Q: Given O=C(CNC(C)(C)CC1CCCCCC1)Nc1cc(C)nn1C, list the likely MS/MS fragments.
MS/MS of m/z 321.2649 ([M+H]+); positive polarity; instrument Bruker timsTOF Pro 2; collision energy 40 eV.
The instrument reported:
83.0858;3 = C6H11+
97.1016;6 = C7H13+
112.0874;100 = C5H10N3+
124.0874;15 = C6H10N3+
152.0821;3 = C7H10N3O+
169.1091;22 = C7H13N4O+
